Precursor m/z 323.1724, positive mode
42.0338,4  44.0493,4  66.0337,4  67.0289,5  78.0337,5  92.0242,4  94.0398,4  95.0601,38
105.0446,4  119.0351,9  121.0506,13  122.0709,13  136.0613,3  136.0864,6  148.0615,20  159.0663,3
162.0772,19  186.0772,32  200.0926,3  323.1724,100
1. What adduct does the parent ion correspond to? [M+H]+
2. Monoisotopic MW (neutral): 322.1654
3. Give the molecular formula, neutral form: C16H18N8
4. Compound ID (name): 6-[5-(6-methylpyrimidin-4-yl)-octahydropyrrolo[3,4-c]pyrrol-2-yl]-9H-purine
5. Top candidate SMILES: Cc1cc(N2CC3CN(c4ncnc5nc[nH]c45)CC3C2)ncn1
6. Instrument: Orbitrap ID-X, MSn scans merged into one pseudo-MS2
7. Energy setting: NCE 20/40/60 merged
